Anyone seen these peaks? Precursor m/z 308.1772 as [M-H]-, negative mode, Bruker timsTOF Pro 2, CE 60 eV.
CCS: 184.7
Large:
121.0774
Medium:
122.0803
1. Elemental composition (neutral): C19H23N3O
2. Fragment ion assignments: 121.0774 C7H9N2-
3. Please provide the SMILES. Cc1ccc(NC(=O)NC(Cc2ccccc2)C2CC2)c(C)n1
